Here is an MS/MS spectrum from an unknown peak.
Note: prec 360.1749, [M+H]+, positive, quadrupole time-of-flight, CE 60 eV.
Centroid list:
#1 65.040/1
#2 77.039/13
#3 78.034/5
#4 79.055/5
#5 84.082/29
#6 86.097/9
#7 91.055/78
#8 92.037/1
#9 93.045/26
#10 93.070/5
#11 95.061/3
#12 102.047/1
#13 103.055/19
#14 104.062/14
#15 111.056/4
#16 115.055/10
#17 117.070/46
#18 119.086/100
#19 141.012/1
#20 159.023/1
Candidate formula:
C19H25N3O2S
List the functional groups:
aniline nitrogen, sulfonamide, benzene ring, pyridine, piperidine
Can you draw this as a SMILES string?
c1(C)ccccc1C(C)Nc1ncccc1S(=O)(=O)N1CCCCC1
